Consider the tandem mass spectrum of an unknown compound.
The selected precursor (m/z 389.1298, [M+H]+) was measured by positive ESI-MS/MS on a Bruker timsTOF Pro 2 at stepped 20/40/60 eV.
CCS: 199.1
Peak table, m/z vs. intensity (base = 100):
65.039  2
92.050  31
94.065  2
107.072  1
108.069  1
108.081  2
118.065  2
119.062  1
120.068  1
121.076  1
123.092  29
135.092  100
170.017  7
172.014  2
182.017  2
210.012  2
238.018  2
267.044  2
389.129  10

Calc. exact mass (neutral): 388.1215. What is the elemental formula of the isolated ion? C18H19ClFN6O+. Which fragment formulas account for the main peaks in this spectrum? 135.092 C8H11N2+, 123.092 C7H11N2+, 92.050 C6H6N+. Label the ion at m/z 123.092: C7H11N2+. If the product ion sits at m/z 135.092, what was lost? C10H8ClFN4O. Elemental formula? C18H18ClFN6O. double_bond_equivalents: 12. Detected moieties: amide; benzene ring; pyridine; aryl fluoride; aryl chloride. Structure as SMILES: Cc1c(C(=O)NCc2cccnc2N(C)C)nnn1-c1ccc(Cl)cc1F.
